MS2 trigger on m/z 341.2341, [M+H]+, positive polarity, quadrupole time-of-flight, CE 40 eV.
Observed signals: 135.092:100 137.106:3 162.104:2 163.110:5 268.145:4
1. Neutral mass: 340.2263
2. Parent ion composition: C20H29N4O+
3. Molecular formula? C20H28N4O
4. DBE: 9
5. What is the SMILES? CCN(CC)C(=O)c1ccc(CNC2CCCc3c2cnn3C)cc1
6. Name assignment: N,N-diethyl-4-{[(1-methyl-4,5,6,7-tetrahydro-1H-indazol-4-yl)amino]methyl}benzamide
